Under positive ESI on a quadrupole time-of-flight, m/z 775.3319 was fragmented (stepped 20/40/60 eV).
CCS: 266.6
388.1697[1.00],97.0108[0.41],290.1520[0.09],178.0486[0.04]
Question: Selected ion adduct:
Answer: [2M+H]+
Question: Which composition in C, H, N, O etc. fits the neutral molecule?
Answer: C20H25N3O3S
Question: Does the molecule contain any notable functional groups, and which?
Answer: amide; tertiary amine; benzene ring; piperidine; thiophene
Question: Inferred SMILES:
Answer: NC(=O)COc1ccc(C(=O)NCC2CCN(Cc3cccs3)CC2)cc1
